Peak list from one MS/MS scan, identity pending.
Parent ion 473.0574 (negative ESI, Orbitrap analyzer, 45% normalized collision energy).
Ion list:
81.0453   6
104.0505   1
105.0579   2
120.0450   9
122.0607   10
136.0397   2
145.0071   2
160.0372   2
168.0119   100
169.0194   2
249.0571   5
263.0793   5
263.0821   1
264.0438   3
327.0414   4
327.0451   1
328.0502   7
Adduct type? [M-H]-. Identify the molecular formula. C18H17F3N4O4S2. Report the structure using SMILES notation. Cc1ccc(NS(=O)(=O)c2ccn(C)n2)cc1S(=O)(=O)Nc1cccc(C(F)(F)F)c1.
